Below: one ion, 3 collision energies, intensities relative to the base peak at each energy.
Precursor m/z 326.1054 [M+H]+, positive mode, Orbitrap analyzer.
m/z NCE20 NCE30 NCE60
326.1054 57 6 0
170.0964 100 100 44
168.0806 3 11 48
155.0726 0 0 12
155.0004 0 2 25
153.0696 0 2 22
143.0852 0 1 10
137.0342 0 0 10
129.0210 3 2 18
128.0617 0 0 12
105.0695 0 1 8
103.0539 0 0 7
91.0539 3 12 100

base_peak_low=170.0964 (C12H12N+); base_peak_high=91.0539 (C7H7+)
Which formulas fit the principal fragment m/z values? 170.0964 C12H12N+, 168.0806 C12H10N+, 155.0004 C6H4ClN2O+, 153.0696 C12H9+, 129.0210 C5H6ClN2+, 91.0539 C7H7+
Elemental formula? C18H16ClN3O
Predicted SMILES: O=C(Nc1ccc(Cl)nc1)C(Cc1ccccc1)n1cccc1
